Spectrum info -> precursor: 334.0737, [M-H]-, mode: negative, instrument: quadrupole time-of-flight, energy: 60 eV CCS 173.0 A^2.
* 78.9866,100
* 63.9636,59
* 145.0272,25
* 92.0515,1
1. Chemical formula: C14H16F3NO3S
2. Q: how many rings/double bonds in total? 6
3. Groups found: amide, sulfone, benzene ring, trifluoromethyl
4. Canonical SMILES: CS(=O)(=O)CC1(CNC(=O)c2ccc(C(F)(F)F)cc2)CC1
